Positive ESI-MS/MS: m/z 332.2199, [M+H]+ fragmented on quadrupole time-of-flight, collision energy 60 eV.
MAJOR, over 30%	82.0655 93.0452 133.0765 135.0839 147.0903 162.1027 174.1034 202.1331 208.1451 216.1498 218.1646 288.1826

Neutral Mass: 331.2121
Fragments: 202.1331 C12H16N3+, 147.0903 C9H11N2+, 133.0765 C8H9N2+
Formula: C16H25N7O
Smiles: COCc1cc(N2CCC(Cc3nnn[nH]3)C2)nc(C(C)(C)C)n1
